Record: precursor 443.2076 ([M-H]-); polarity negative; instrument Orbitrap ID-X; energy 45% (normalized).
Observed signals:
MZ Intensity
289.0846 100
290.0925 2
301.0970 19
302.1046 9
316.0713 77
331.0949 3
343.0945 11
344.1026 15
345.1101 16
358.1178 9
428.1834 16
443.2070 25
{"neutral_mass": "444.2161", "precursor_ion": "C26H27N4O3-", "fragments": "428.1834 C25H24N4O3-, 345.1101 C20H15N3O3-, 344.1026 C20H14N3O3-, 316.0713 C18H10N3O3-, 301.0970 C19H13N2O2-", "neutral_losses": "CH3 (a methyl radical) to 428.1834", "formula": "C26H28N4O3", "rdbe": "15", "class": "Carboxylic acids and derivatives / Amino acids, peptides, and analogues", "groups": "amide, lactam, methoxy, tertiary amine, benzene ring, indole, piperidine", "smiles": "COc1ccc2[nH]cc(C=C3C(=O)Nc4ccc(NC(=O)CCN5CCCCC5)cc43)c2c1"}
